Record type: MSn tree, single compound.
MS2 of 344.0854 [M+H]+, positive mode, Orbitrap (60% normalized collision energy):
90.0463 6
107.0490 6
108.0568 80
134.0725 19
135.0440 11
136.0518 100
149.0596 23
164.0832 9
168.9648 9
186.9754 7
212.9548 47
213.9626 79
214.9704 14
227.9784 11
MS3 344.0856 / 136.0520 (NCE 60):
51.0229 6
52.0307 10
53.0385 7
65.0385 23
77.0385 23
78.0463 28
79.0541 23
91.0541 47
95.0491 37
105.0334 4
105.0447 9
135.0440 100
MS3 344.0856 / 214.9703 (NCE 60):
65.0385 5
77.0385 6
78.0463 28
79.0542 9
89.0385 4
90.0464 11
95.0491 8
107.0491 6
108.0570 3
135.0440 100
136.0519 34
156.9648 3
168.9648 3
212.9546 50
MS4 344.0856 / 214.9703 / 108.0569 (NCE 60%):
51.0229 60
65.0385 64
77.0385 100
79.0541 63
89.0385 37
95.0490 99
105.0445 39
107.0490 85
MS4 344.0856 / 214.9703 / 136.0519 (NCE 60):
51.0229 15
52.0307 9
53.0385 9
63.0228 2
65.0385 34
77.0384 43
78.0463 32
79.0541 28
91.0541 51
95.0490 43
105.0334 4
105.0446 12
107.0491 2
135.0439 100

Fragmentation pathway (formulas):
C15H23BrNO3+, minus C7H15NO gives C8H8BrO2+
Question: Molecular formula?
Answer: C15H22BrNO3
Question: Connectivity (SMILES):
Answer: CCOc1c(CNCC2CCCO2)cc(Br)cc1OC
